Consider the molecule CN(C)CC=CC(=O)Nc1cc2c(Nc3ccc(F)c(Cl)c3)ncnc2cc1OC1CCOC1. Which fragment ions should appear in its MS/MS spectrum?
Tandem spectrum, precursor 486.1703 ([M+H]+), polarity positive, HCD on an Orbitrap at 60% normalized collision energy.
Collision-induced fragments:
# 质荷比	相对强度 [%]
82.065	66
84.081	52
94.065	46
112.075	78
305.061	100
343.077	52
371.073	16
